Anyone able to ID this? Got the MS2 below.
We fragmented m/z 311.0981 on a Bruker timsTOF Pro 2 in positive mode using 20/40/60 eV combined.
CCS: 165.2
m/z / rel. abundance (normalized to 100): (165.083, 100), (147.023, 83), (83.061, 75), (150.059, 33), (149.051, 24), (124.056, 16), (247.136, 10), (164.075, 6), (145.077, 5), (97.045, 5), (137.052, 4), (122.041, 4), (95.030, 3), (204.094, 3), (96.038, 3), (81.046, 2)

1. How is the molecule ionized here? [M+H]+
2. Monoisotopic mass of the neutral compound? 310.0900
3. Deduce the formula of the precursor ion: C13H16FN4O2S+
4. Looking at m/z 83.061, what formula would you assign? C4H7N2+
5. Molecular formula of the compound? C13H15FN4O2S
6. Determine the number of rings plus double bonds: 8
7. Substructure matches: aniline nitrogen; sulfonamide; benzene ring; imidazole; aryl fluoride
8. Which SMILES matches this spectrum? CN1CCN(S(=O)(=O)c2cn(C)cn2)c2cc(F)ccc21
